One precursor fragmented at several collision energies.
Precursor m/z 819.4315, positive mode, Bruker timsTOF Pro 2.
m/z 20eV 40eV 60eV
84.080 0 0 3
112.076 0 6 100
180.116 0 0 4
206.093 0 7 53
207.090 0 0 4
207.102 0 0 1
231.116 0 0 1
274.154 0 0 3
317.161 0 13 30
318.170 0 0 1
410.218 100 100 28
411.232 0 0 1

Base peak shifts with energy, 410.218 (C22H28N5O3+) first, then 112.076 (C6H10NO+) at the top of the ramp.
1. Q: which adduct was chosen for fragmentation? [2M+H]+
2. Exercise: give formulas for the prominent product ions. 410.218 C22H28N5O3+, 317.161 C16H21N4O3+, 206.093 C10H12N3O2+, 112.076 C6H10NO+
3. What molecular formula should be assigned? C22H27N5O3
4. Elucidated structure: c1cc(NC(=O)C2CCN(C(=O)Nc3ccccc3)CC2)cnc1N1CCOCC1
